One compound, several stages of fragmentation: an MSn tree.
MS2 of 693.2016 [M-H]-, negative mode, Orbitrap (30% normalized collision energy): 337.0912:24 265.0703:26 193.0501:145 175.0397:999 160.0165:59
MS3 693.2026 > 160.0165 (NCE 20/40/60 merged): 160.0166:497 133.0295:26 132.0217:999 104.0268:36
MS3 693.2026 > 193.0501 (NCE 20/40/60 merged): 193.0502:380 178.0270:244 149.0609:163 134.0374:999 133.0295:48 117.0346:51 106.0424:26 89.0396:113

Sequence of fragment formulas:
C32H37O17- -(C23H33O14)-> C9H4O3-
C32H37O17- -(C22H28O13)-> C10H9O4-
- Which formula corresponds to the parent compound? C32H38O17
- What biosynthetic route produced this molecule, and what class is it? Shikimates and Phenylpropanoids; Phenylpropanoids (C6-C3)
- Identified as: helonioside A
- Compound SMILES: OC1C(O)C(CO)OC(OC2(CO)OC(COC(=O)C=Cc3ccc(O)c(OC)c3)C(O)C2OC(=O)C=Cc2ccc(O)c(OC)c2)C1O
